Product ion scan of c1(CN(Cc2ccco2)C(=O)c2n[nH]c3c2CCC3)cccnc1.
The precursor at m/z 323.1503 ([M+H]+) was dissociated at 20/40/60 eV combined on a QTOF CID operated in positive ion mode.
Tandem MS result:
+++, above 30% of base peak: 81.0341 [C5H5O+] / 135.0559 [C7H7N2O+] / 323.1512 [C18H19N4O2+]. ++, 5-30%: 94.0657 [C6H8N+] / 107.0609 [C6H7N2+]. +, below 5%: 80.0502 [C5H6N+] / 92.0499 [C6H6N+] / 93.0576 [C6H7N+] / 96.0450 [C5H6NO+] / 231.1009 [C12H13N3O2+] / 241.1092 [C13H13N4O+] / 255.1239 [C14H15N4O+].
